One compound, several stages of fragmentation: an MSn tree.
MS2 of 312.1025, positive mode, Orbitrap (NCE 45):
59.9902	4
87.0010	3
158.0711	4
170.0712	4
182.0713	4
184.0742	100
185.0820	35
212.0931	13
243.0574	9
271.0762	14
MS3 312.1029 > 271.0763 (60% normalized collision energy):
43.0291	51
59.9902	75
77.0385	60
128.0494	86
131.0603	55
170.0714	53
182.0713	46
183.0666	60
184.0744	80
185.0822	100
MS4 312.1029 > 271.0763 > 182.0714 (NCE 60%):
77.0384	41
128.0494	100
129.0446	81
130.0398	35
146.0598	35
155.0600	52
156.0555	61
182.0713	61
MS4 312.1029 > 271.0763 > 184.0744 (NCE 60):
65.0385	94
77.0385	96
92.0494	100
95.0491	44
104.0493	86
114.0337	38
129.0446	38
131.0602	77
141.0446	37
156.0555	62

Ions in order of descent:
C14H14N7S+ -(C2H3N)-> C12H11N6S+
1. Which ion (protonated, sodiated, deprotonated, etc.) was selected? [M+H]+
2. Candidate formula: C14H13N7S
3. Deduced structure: CC1=Nn2c(nnc2-c2cnn(-c3ccccc3)c2N)SC1
